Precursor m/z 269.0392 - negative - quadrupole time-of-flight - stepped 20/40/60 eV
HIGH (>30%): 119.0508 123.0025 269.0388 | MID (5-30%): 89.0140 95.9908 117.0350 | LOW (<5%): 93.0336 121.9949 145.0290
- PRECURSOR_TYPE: [M-H]-
- Determine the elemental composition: C14H10N2O2S
- Best-matching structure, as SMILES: N#Cc1ccsc1NC(=O)C1Cc2ccccc2O1
